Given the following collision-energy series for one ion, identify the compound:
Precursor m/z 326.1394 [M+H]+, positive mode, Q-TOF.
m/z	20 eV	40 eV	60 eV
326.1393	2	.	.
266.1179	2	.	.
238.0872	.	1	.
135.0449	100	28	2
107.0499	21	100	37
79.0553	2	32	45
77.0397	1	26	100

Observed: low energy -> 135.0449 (C8H7O2+) base peak; high energy -> 77.0397 (C6H5+) base peak.
FRAGMENTS: 135.0449 C8H7O2+; 107.0499 C7H7O+; 79.0553 C6H7+; 77.0397 C6H5+
FORMULA: C19H19NO4
SMILES: COC(=O)C1CCN(C(=O)c2ccoc2C2CC2)c2ccccc21
NAME: methyl 1-(2-cyclopropylfuran-3-carbonyl)-1,2,3,4-tetrahydroquinoline-4-carboxylate
